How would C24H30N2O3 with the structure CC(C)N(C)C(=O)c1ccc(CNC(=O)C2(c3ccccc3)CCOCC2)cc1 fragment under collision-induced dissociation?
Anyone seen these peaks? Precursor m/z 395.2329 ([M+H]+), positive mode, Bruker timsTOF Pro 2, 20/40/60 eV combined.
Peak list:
91.055 79 C7H7+
103.055 13 C8H7+
105.071 22 C8H9+
117.071 18 C9H9+
128.063 10 C10H8+
131.086 36 C10H11+
134.061 10 C8H8NO+
143.086 22 C11H11+
161.097 41 C11H13O+
190.123 24 C12H16NO+
207.150 63 C12H19N2O+
395.234 100 C24H31N2O3+
